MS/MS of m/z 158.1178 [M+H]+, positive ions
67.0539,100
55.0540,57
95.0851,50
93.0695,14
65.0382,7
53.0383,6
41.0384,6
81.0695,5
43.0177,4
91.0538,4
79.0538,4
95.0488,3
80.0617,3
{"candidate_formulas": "C8H15NO2 (+1.6 ppm)", "formula": "C8H15NO2", "groups": "carboxylic acid; primary amine", "name": "tranexamic acid", "smiles": "NCC1CCC(C(=O)O)CC1", "instrument": "Orbitrap ID-X", "collision_energy": "NCE 60%"}
